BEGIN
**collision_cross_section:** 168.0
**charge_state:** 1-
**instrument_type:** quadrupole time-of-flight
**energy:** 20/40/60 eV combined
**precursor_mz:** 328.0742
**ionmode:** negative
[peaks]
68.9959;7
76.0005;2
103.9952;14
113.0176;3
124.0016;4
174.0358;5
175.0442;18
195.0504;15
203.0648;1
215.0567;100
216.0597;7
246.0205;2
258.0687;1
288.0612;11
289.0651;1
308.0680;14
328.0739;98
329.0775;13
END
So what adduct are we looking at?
[M-H]-
Candidate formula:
C14H14F3N3OS
Identify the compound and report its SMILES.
c1cc(CSc2nccn2C)cc(C(=O)NCC(F)(F)F)c1
